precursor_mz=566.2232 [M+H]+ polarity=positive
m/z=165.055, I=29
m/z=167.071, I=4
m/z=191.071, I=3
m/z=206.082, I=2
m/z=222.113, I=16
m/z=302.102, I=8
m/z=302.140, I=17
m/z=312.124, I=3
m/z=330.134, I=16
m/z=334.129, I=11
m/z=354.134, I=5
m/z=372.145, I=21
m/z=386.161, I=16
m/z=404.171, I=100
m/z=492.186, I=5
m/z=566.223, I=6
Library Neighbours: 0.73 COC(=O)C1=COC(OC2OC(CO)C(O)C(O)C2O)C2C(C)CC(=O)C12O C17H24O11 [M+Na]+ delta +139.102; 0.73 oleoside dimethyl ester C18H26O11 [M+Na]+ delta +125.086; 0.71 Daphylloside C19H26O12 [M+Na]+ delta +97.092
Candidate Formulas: C27H35NO12 (0.0 ppm), C37H28FN3O2 (-1.1 ppm), C33H37Cl2NO3 (+1.5 ppm), C24H33ClFN9O2S (+1.5 ppm), C24H35N7O5S2 (+3.2 ppm); 239 CHNOPSFCl formulas within 5 ppm
Formula: C27H35NO12
Class: Terpene glycosides
Smiles: C=CC1C(OC2OC(CO)C(O)C(O)C2O)OC=C(C(=O)OC)C1CC1c2cc(O)c(O)cc2CCN1C(C)=O
Name: Ipecoside
Main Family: Rubiaceae
Instrument: Orbitrap ID-X
Collision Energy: 15% (normalized)
